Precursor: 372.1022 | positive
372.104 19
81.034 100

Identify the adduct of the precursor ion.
[M+H]+
MolecularFormula:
C18H17N3O4S
Best-matching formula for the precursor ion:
C18H18N3O4S+
Functional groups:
lactone, methoxy, thioether, benzene ring, furan
Top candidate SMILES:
COc1cccc(-c2nnc(SC3CCOC3=O)n2Cc2ccco2)c1
Instrument:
Bruker timsTOF Pro 2
Collision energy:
20 eV
Collision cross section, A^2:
183.5
